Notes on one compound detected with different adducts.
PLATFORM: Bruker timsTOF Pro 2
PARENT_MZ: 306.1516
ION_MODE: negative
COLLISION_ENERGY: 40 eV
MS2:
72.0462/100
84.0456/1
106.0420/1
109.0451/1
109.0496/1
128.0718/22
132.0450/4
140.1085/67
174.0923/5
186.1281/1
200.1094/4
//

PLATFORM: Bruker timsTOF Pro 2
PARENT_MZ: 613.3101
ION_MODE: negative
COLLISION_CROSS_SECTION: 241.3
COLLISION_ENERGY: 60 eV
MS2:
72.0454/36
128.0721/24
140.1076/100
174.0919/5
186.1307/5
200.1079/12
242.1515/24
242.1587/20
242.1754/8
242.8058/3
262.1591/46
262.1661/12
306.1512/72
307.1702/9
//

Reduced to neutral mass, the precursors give 307.1589 from 306.1516 as [M-H]-, 307.1587 from 613.3101 as [2M-H]-.
Question: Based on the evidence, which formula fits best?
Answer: C17H22FNO3
Question: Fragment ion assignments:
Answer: from the [2M-H]- precursor, 306.1512 C17H21FNO3-, 200.1079 C13H14NO-, 140.1076 C8H14NO-, 128.0721 C6H10NO2-, 72.0454 C3H6NO-
Question: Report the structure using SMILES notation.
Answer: CC(CCc1ccccc1F)C(=O)N1CCCC(C(=O)O)C1
